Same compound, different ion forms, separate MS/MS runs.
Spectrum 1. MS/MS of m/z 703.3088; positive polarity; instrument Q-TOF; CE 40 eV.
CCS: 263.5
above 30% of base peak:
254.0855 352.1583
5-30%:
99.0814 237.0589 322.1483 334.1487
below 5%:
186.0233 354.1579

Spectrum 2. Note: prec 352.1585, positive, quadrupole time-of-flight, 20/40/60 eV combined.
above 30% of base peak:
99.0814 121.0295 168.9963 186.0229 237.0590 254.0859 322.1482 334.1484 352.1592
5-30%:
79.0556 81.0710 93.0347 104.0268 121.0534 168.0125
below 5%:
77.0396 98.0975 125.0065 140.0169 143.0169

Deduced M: 351.1508 from 703.3088 as [2M+H]+, 351.1512 from 352.1585 as [M+H]+.
Which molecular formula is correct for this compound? C18H25NO4S. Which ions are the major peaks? from the [2M+H]+ precursor, 352.1583 C18H26NO4S+; 322.1483 C17H24NO3S+; 254.0855 C12H16NO3S+; 237.0589 C12H13O3S+; 99.0814 C6H11O+. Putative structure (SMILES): O=C(NCC1(CCO)CC1)c1ccc(S(=O)(=O)C2CCCC2)cc1.
